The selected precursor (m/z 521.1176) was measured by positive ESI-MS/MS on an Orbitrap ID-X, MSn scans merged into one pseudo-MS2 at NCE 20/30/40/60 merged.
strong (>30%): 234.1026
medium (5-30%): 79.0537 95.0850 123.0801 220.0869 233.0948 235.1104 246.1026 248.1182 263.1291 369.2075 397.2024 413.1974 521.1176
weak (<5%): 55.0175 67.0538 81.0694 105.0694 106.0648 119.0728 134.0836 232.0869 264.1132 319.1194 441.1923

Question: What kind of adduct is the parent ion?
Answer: [M+H]+
Question: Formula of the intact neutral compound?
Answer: C26H25BrN4O3
Question: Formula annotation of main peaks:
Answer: 413.1974 C25H25N4O2+; 263.1291 C16H15N4+; 248.1182 C16H14N3+; 246.1026 C16H12N3+; 234.1026 C15H12N3+; 123.0801 C8H11O+; 95.0850 C7H11+; 79.0537 C6H7+
Question: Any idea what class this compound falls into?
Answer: Amino acids, peptides, and analogues
Question: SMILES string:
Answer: c1cnc(Nc2ccc(CC(NC3=C(Br)C(=O)C34CCCCC4)C(=O)O)cc2)c2cnccc12
Question: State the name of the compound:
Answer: Zaurategrast
